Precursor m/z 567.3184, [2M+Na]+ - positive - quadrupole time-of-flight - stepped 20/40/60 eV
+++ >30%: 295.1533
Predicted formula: C15H20N4O
